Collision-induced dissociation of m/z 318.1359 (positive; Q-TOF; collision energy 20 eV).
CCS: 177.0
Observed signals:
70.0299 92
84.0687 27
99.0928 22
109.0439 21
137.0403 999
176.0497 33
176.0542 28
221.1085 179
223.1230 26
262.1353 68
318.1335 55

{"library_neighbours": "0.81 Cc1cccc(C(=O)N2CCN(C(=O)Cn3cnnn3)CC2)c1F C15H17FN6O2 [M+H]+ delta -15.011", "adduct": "[M+H]+", "neutral_mass": "317.1288", "candidate_formulas": "C15H16FN5O2 (-0.6 ppm), C10H17ClFN9 (+2.1 ppm), C18H15N5O (+3.0 ppm), C12H20ClN5O3 (+10.0 ppm); 41 CHNOPSFCl formulas within 10 ppm", "formula": "C15H16FN5O2", "smiles": "Cc1ccc(C(=O)N2CCN(C(=O)c3c[nH]nn3)CC2)cc1F"}
